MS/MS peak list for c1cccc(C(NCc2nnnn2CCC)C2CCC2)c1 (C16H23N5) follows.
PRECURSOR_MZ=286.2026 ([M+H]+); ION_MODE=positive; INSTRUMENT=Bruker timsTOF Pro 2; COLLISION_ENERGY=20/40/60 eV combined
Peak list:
Tall (> 30 %) at m/z 91.054	142.109	145.102.
Medium (5–30 %) at m/z 113.083	71.035	100.062	286.203.
Short (≤ 5 %) at m/z 67.054.
